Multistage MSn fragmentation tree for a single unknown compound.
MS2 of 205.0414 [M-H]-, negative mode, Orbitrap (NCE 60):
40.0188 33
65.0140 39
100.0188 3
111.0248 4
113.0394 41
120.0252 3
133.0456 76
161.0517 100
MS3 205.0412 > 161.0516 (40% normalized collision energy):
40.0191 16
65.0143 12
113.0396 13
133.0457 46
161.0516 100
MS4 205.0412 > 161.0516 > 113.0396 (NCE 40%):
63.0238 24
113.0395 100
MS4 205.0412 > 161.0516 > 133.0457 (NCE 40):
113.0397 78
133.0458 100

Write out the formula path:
C10H6FN2O2- -(CO2)-> C9H6FN2- -(FHN2)-> C9H5-
C10H6FN2O2- -(CO2)-> C9H6FN2- -(N2)-> C9H6F-
What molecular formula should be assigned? C10H7FN2O2. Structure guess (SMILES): O=C(O)c1cn[nH]c1-c1ccc(F)cc1. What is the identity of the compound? 3-(4-fluorophenyl)-1H-pyrazole-4-carboxylic acid.
